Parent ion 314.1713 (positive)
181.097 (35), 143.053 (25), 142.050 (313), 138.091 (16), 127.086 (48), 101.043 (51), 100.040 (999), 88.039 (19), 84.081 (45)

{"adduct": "[M+H]+", "formula": "C14H23N3O5", "precursor_ion": "C14H24N3O5+", "smiles": "CCOC(=O)NC1CCCN(C(=O)CCN2CCOC2=O)C1", "instrument": "Bruker timsTOF Pro 2", "collision_energy": "40 eV", "ccs": "164.6"}
